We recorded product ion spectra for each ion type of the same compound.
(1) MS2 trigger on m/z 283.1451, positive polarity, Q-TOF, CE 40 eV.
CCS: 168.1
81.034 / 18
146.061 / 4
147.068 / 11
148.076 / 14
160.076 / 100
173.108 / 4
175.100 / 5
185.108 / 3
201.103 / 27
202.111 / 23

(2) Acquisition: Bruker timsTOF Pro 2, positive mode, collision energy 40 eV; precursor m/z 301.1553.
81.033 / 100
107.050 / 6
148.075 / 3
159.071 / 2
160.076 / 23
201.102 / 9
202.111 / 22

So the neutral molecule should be 300.1484 from 283.1451 as [M+H-H2O]+; 300.1480 from 301.1553 as [M+H]+.
Formula	C17H20N2O3
Fragments	from the [M+H]+ precursor, 202.111 C12H14N2O+; 201.102 C12H13N2O+; 160.076 C10H10NO+; 107.050 C7H7O+; 81.033 C5H5O+
Smiles	O=C(Cc1ccccc1O)N1CCN(Cc2ccco2)CC1
